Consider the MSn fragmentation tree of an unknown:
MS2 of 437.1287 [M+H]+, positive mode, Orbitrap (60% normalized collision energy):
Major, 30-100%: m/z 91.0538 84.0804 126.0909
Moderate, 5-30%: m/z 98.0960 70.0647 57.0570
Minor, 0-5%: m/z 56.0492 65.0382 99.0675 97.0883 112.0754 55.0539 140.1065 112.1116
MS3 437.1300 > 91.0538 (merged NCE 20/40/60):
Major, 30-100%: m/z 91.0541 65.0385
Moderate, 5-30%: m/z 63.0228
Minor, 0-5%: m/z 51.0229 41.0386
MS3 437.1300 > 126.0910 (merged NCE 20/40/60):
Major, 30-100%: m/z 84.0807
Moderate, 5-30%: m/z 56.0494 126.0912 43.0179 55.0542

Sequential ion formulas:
C21H26ClN2O4S+ -(C14H19ClN2O4S)-> C7H7+
C21H26ClN2O4S+ -(C14H14ClNO3S)-> C7H12NO+
Deduce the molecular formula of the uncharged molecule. C21H25ClN2O4S. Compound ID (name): 4-[2-(1-azepanyl)-2-oxoethoxy]-N-benzyl-3-chlorobenzenesulfonamide. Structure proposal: O=C(COc1ccc(S(=O)(=O)NCc2ccccc2)cc1Cl)N1CCCCCC1.
